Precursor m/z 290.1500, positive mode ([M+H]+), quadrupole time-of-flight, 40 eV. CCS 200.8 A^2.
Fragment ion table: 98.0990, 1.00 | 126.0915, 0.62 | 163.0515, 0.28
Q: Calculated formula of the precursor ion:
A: C15H20N3O3+
Q: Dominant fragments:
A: 163.0515 C8H7N2O2+; 126.0915 C7H12NO+
Q: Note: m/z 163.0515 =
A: C8H7N2O2+
Q: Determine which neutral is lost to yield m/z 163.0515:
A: C7H13NO
Q: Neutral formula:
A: C15H19N3O3
Q: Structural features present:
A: amide, lactam, primary amine, benzene ring
Q: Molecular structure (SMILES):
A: NC1CCCC(C(=O)Nc2ccc3c(c2)OCC(=O)N3)C1
